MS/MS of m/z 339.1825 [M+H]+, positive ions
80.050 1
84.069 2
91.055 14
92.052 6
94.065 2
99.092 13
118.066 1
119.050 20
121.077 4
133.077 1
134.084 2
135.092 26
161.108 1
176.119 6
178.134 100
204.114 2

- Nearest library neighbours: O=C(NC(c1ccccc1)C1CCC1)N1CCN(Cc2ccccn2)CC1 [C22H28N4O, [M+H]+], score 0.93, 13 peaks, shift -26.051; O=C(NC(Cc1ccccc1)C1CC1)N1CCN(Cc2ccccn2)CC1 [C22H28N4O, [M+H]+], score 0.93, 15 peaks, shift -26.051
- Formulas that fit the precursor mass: C19H22N4O2 (+2.8 ppm), C15H30O6S (-3.2 ppm), C14H28FN2O4P (-5.5 ppm), C13H27ClN4O4 (+9.3 ppm); 37 CHNOPSFCl formulas within 10 ppm
- Composition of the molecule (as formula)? C19H22N4O2
- Interpreted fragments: 178.134 C10H16N3+, 135.092 C8H11N2+, 119.050 C8H7O+, 99.092 C5H11N2+, 91.055 C7H7+
- Any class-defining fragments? 91.055 = benzyl/tropylium
- Output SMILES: O=C(NC1COc2ccccc21)N1CCN(Cc2ccccn2)CC1
- Which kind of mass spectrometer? Bruker timsTOF Pro 2
- Collision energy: 40 eV
- CCS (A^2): 170.6
